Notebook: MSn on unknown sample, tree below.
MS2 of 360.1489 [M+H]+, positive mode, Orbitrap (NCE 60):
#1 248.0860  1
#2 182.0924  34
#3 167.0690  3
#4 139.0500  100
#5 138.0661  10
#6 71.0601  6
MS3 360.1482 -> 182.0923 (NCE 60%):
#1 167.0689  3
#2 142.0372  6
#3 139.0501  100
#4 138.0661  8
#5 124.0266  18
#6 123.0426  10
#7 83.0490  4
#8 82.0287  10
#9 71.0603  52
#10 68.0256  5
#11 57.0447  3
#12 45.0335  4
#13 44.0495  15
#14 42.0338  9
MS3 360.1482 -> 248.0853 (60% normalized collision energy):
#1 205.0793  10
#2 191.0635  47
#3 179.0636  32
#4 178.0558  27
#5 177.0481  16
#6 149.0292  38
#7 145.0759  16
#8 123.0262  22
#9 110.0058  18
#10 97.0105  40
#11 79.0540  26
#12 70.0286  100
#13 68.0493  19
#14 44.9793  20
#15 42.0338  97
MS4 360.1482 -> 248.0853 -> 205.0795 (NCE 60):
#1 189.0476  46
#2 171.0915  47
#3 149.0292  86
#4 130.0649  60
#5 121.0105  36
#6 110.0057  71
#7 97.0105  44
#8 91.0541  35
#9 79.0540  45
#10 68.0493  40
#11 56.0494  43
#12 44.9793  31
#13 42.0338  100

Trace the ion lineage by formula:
C17H22N5O2S+ -(C9H10N2S)-> C8H12N3O2+
C17H22N5O2S+ -(C5H8N2O)-> C12H14N3OS+ -(CHNO)-> C11H13N2S+
formula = C17H21N5O2S
smiles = COc1nn(C)cc1C(=O)NCCn1nc(C)c(-c2cccs2)c1C
